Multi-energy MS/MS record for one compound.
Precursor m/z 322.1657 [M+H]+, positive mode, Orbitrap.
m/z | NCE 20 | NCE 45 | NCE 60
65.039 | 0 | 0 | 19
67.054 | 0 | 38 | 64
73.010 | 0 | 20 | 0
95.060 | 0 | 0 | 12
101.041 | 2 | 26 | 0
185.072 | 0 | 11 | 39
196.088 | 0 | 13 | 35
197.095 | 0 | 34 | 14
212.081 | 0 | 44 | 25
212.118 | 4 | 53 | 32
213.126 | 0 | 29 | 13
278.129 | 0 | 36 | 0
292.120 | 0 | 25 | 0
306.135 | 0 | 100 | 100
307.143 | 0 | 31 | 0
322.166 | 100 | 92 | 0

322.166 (C18H20N5O+) dominates at low energy and 306.135 (C17H16N5O+) at high energy.
Best-fit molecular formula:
C18H19N5O
Connectivity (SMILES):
Cc1ccc(Oc2ccc(Nc3cc(C(C)C)ncn3)cc2)nn1
